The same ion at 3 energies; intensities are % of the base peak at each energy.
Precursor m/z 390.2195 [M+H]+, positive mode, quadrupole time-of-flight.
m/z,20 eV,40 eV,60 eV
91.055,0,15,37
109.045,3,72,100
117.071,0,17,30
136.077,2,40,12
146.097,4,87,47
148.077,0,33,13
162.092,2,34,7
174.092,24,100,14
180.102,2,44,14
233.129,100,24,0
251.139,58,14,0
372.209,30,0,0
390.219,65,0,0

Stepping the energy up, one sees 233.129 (C13H17N2O2+) lose its lead to 109.045 (C7H6F+).
- Formula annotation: C21H28FN3O3
- Propose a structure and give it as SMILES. CC(=O)NCC12CC(C(=O)N(C)Cc3cccc(F)c3)(C1)C1(CCNCC1)O2
